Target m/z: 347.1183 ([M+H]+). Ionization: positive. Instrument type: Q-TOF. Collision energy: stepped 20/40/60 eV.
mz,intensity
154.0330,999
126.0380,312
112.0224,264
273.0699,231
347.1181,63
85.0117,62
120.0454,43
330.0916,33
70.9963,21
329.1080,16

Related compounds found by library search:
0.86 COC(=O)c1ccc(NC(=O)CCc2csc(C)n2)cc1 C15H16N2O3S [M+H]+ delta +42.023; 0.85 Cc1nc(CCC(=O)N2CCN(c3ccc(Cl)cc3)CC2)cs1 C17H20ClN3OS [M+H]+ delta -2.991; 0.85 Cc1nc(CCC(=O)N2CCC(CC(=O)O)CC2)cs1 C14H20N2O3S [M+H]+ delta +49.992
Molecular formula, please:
C16H18N4O3S
Deduced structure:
Cc1nc(CCC(=O)Nc2ccc(C(=O)NCC(N)=O)cc2)cs1
